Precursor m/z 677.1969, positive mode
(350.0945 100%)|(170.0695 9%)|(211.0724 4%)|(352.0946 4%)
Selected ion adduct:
[2M+Na]+
Give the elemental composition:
C17H17N3O2S
Tentative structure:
c1ccc(OC)cc1SCC(=O)NCc1cn2ccccc2n1
MS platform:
Bruker timsTOF Pro 2
Collision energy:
60 eV
Collision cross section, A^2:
243.8
